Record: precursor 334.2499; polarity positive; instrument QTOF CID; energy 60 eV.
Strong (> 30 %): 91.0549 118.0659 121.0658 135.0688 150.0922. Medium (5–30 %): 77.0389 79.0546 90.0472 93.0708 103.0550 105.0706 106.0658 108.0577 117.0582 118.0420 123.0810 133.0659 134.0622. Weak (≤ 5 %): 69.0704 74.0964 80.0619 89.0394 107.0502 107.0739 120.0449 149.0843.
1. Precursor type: [M+H]+
2. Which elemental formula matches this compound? C19H31N3O2
3. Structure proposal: CCN(CC)C(CNC(=O)NC1CCCC1)c1cccc(OC)c1
